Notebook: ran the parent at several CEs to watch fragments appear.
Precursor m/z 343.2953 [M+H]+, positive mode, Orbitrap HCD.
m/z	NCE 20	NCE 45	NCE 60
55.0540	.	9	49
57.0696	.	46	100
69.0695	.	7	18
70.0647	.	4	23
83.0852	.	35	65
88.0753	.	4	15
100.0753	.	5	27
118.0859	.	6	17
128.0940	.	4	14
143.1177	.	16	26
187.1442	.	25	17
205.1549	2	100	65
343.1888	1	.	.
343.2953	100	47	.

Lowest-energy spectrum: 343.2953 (C19H39N2O3+) on top. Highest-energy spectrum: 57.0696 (C4H9+) on top.
Fragments: 205.1549 C9H21N2O3+; 187.1442 C9H19N2O2+; 143.1177 C7H15N2O+; 128.0940 C6H12N2O+; 118.0859 C5H12NO2+; 100.0753 C5H10NO+; 88.0753 C4H10NO+; 83.0852 C6H11+
Formula: C19H38N2O3
Smiles: CC(C)(C)C1CCC(OCC(O)CN2CCN(CCO)CC2)CC1
